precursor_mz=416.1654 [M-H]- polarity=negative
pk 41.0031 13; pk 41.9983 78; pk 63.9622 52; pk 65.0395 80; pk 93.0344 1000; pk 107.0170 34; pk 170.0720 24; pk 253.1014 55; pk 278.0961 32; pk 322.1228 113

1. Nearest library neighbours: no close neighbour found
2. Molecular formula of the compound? C21H27N3O4S
3. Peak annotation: 322.1228 C15H20N3O3S-; 278.0961 C13H16N3O2S-; 253.1014 C12H17N2O2S-; 107.0170 C3H7O2S-; 93.0344 C6H5O-; 65.0395 C5H5-; 63.9622 O2S-; 41.9983 CNO-
4. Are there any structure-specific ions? 41.9983 = cyanate
5. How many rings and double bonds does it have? 10
6. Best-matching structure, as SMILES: c1cc(NC(=O)NCCOc2ccccc2)cc2c1CCN(S(=O)(=O)CCC)C2
7. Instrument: Orbitrap ID-X, MSn scans merged into one pseudo-MS2
8. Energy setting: NCE 15/20/40/60 merged
